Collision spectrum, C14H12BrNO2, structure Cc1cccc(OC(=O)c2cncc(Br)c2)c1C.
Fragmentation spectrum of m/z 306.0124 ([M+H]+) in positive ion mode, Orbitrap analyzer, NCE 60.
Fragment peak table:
strong (>30%): 156.952 [C5H4BrN+] 173.955 [C5H5BrNO+] 188.942
medium (5-30%): 155.944 [C5H3BrN+] 183.939 [C6H3BrNO+]
